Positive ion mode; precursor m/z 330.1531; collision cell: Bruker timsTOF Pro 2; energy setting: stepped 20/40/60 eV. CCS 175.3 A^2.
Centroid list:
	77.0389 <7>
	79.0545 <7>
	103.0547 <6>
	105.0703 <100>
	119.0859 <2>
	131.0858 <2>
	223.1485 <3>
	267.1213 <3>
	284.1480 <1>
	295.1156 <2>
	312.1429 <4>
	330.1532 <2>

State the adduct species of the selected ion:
[M+H]+
Monoisotopic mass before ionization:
329.1449
Annotated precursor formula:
C19H24NO2S+
Dominant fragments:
312.1429 C19H22NOS+, 105.0703 C8H9+, 103.0547 C8H7+, 79.0545 C6H7+, 77.0389 C6H5+
Which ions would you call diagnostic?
77.0389 = phenyl
Top-ranked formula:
C19H23NO2S
Groups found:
amide; benzene ring
Can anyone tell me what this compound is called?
N-[2-(2-methylphenyl)ethyl]-2-[(3-methylphenyl)methanesulfinyl]acetamide
Output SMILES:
Cc1cccc(CS(=O)CC(=O)NCCc2ccccc2C)c1
